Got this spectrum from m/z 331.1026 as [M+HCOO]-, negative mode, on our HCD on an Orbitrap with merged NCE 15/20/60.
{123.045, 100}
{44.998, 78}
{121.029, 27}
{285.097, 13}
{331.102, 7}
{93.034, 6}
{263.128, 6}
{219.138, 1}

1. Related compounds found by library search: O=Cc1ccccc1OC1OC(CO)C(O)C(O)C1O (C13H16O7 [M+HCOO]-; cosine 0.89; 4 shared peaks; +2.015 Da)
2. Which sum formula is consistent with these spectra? C13H18O7
3. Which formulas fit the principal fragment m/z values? 285.097 C13H17O7-; 123.045 C7H7O2-; 121.029 C7H5O2-; 93.034 C6H5O-; 44.998 CHO2-
4. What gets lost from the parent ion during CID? CH2O2 (formic acid from the adduct) to 285.097
5. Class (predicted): Organooxygen compounds / Carbohydrates and carbohydrate conjugates
6. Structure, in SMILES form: OCc1ccccc1OC1OC(CO)C(O)C(O)C1O
7. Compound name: salicin
